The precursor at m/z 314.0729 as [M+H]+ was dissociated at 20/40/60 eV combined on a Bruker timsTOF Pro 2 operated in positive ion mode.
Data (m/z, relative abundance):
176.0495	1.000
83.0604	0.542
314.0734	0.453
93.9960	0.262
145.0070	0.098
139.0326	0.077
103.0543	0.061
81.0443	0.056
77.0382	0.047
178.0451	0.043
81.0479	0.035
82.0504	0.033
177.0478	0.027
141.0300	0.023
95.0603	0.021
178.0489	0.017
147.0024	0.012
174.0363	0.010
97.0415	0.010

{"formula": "C13H16ClN3O2S", "smiles": "c1c(S(=O)(=O)N(C)C(C)c2ccc(Cl)cc2)cnn1C"}
